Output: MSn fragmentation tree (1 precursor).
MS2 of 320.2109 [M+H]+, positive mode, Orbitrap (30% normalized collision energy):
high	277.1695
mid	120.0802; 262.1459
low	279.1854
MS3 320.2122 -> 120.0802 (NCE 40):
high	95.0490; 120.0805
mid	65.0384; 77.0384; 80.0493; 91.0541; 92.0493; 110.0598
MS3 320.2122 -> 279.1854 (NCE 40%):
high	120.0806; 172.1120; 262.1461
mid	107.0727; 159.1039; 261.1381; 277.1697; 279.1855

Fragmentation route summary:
C21H26N3+ -(C13H16N2)-> C8H10N+
C21H26N3+ -(C2H3N)-> C19H23N2+
So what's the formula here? C21H25N3. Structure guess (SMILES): Cc1ccc2c(c1)c1c(n2CCc2ccc(C)nc2)CCN(C)C1. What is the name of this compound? Dimebolin.
